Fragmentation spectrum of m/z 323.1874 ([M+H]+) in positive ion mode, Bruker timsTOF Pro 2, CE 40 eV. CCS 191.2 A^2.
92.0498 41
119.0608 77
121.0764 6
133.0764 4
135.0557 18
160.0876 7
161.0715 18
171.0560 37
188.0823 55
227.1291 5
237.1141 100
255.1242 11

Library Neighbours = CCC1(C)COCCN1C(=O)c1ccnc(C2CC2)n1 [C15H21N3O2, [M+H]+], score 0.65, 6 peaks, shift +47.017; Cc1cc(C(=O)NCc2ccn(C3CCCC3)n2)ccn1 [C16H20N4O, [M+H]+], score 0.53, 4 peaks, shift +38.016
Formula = C19H22N4O
Rdbe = 11
Smiles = O=C(Nc1cccc(NC2CCCC2)c1)c1ccnc(C2CC2)n1
